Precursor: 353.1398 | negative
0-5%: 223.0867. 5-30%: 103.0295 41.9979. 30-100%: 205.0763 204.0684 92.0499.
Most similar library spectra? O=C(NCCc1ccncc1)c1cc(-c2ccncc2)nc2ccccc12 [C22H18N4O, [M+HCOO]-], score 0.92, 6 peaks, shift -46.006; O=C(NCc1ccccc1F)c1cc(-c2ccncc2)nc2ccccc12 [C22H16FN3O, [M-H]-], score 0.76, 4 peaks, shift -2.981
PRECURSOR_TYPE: [M-H]-
Neutral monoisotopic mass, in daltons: 354.1481
State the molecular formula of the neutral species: C22H18N4O
Functional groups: amide; benzene ring; pyridine
Predicted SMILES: O=C(NCCc1ccncc1)c1cc(-c2ccccn2)nc2ccccc12
Which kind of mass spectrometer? Orbitrap ID-X
Collision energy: 60% (normalized)
